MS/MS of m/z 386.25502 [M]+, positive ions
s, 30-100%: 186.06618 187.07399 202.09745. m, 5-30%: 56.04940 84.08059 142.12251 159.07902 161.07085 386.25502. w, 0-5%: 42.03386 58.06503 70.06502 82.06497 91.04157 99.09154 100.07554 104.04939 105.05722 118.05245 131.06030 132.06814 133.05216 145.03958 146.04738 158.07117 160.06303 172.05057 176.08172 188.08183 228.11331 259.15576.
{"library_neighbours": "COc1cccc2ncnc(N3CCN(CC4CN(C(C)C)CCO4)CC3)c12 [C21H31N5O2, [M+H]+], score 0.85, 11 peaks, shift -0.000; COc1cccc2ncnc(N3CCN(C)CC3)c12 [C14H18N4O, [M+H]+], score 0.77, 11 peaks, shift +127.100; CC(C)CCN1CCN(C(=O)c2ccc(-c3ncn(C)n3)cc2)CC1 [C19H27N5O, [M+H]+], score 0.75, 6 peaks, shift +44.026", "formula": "C23H34N2O3", "fragments": "142.12251 C8H16NO+; 84.08059 C5H10N+; 56.04940 C3H6N+", "groups": "amide; methoxy; tertiary amine; benzene ring; piperidine", "smiles": "N1(C(CNC(=O)C2(C3CC3)CCOCC2)c2ccccc2OC)CCCCC1", "instrument": "Orbitrap ID-X, MSn scans merged into one pseudo-MS2", "collision_energy": "merged NCE 20/40/45/60"}
